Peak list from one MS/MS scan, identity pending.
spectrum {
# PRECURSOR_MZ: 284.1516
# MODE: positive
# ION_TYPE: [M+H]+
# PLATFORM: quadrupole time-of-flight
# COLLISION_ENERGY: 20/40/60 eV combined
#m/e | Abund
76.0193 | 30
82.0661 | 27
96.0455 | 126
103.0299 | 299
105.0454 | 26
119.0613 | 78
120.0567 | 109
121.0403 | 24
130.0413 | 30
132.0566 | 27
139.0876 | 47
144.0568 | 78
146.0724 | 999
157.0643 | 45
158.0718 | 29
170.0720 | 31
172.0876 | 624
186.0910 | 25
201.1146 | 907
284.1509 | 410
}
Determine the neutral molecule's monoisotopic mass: 283.1433. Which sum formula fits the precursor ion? C15H18N5O+. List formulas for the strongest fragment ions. 201.1146 C11H13N4+; 172.0876 C10H10N3+; 146.0724 C8H8N3+; 103.0299 C6H3N2+; 96.0455 C5H6NO+. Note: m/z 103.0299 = C6H3N2+. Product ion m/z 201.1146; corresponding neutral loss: C4H5NO. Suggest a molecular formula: C15H17N5O. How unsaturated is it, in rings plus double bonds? 10. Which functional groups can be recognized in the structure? tertiary amine, aniline nitrogen, nitrile, pyridine, piperazine. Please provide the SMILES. Cc1cc(CN2CCN(c3ccc(C#N)cn3)CC2)on1. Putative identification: 6-{4-[(3-methyl-1,2-oxazol-5-yl)methyl]piperazin-1-yl}pyridine-3-carbonitrile.
